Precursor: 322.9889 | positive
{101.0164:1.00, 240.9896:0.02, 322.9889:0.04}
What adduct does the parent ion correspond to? [M+H]+. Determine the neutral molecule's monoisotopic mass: 321.9815. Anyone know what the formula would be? C13H7ClN2O4S. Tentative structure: c12ccc(Cl)cc1c(O)c(C(=O)Nc1nccs1)c(=O)o2. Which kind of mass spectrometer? Orbitrap ID-X. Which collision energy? NCE 30.
